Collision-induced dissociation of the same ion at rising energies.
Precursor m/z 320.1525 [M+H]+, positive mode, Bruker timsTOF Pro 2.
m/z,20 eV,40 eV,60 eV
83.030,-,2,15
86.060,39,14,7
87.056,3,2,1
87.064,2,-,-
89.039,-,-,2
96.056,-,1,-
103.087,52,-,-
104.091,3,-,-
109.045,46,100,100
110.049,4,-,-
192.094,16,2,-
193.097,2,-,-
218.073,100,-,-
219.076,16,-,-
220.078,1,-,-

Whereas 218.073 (C11H9FN3O+) is the most intense fragment under gentle conditions, 109.045 (C7H6F+) prevails under harsh ones.
{"fragments": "218.073 C11H9FN3O+; 192.094 C10H11FN3+; 109.045 C7H6F+; 103.087 C4H11N2O+; 86.060 C4H8NO+", "formula": "C15H18FN5O2", "smiles": "CC(=O)NCCNC(=O)Nc1ccnn1Cc1ccccc1F"}
